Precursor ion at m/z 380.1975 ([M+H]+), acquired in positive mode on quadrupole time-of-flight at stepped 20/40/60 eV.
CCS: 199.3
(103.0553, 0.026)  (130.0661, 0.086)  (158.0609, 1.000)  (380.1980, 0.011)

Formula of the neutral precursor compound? C22H25N3O3. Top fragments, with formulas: 158.0609 C10H8NO+, 130.0661 C9H8N+. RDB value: 12. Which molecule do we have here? 2,5-dimethyl-N-[1-(1-methyl-1H-indole-3-carbonyl)piperidin-4-yl]furan-3-carboxamide. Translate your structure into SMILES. Cc1cc(C(=O)NC2CCN(C(=O)c3cn(C)c4ccccc34)CC2)c(C)o1.
